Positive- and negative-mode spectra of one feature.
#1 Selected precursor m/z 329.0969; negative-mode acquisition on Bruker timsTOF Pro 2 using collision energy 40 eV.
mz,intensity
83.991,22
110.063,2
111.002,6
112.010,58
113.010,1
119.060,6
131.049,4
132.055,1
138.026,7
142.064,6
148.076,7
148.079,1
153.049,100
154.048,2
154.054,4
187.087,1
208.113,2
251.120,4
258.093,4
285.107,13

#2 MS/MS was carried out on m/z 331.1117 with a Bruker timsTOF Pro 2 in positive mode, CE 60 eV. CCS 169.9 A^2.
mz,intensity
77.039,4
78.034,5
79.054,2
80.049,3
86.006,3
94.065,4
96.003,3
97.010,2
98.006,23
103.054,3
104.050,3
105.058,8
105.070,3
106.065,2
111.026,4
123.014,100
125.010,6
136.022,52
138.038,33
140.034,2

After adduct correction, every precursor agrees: 330.1042 from 329.0969 as [M-H]-, 330.1044 from 331.1117 as [M+H]+.
Q: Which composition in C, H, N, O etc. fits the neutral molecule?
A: C17H18N2O3S
Q: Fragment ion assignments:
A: from the [M-H]- precursor, 285.107 C16H17N2OS-, 153.049 C7H9N2S-, 148.076 C9H10NO-, 112.010 C4H4N2S-, 83.991 C3H2NS-
Q: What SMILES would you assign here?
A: O=C(CCc1ccc(C(=O)O)cc1)NC(c1nccs1)C1CC1
Q: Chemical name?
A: 4-(2-{[cyclopropyl(1,3-thiazol-2-yl)methyl]carbamoyl}ethyl)benzoic acid
